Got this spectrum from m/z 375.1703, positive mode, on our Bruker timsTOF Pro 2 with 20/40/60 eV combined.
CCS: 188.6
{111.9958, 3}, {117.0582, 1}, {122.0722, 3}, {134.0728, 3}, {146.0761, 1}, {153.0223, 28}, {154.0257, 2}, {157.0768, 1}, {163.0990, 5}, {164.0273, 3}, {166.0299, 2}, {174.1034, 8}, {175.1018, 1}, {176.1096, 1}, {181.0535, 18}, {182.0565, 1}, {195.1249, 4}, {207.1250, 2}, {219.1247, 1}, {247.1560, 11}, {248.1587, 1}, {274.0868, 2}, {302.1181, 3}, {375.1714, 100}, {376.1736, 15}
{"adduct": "[M+H]+", "candidate_formulas": "C21H24F2N2S (+0.5 ppm), C13H20F2N8O3 (+1.0 ppm), C18H23ClN6O (+2.2 ppm), C15H23FN4O6 (+7.6 ppm), C18H28ClFN2OS (+9.4 ppm); 92 CHNOPSFCl formulas within 10 ppm", "formula": "C18H23ClN6O", "fragments": "247.1560 C13H19N4O+, 181.0535 C9H10ClN2+, 153.0223 C7H6ClN2+", "smiles": "c1cc(NC2CCN(c3nc(C(=O)N(C)C)nc(C)c3C)C2)ncc1Cl"}
